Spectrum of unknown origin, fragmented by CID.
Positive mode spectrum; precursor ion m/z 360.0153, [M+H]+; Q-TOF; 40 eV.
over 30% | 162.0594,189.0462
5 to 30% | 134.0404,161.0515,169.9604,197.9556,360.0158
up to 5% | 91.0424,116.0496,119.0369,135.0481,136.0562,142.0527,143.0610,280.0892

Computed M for [M+H]+: 360.0153 - 1.0073 = 359.0080
The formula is C16H11BrFN3O (+3.0 ppm, RDBE 12).
How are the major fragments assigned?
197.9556 C7H5BrNO+, loss of C9H7FN2
189.0462 C10H6FN2O+, loss of C6H6BrN
169.9604 C6H5BrN+, loss of C10H7FN2O
162.0594 C9H7FN2+, loss of C7H5BrNO
161.0515 C9H6FN2+, loss of C7H6BrNO
Give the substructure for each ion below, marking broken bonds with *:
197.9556 *C(=O)Nc1ccccc1Br
189.0462 *C(=O)c1ccc(-n2cccn2)c(F)c1
169.9604 *Nc1ccccc1Br
162.0594 *c1ccc(-n2cccn2)c(F)c1
The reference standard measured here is N-(2-bromophenyl)-3-fluoro-4-(1H-pyrazol-1-yl)benzamide, C16H11BrFN3O, O=C(Nc1ccccc1Br)c1ccc(-n2cccn2)c(F)c1.
